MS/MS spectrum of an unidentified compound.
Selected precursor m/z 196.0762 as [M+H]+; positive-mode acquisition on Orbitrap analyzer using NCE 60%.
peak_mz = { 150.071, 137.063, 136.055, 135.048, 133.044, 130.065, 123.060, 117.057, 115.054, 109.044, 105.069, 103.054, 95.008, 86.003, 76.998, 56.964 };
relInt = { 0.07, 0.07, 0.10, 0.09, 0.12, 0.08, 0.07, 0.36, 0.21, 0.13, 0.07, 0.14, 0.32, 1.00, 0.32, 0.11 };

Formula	C10H10FNO2
Smiles	O=C(O)c1c(F)ccc2c1CNCC2
